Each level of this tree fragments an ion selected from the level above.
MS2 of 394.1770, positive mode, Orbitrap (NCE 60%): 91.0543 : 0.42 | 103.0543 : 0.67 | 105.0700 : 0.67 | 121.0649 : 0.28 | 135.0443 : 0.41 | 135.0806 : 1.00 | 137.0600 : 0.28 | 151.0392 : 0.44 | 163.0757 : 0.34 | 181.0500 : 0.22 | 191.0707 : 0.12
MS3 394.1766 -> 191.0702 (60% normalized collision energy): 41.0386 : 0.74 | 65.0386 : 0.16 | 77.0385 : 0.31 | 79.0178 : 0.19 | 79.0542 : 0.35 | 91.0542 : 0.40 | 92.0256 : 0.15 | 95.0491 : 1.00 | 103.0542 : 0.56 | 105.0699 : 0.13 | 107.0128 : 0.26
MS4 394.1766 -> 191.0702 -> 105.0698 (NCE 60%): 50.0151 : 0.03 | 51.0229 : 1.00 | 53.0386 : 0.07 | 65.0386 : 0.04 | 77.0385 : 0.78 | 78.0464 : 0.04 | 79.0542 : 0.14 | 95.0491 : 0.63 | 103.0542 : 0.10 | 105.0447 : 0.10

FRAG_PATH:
C22H24N3O4+ -(C11H13N3O)-> C11H11O3+ -(C3H2O3)-> C8H9+
adduct: [M+H]+
formula: C22H23N3O4
smiles: C=CCOc1cc(OC)ccc1C(=O)NC(C)c1nc(Cc2ccccc2)no1
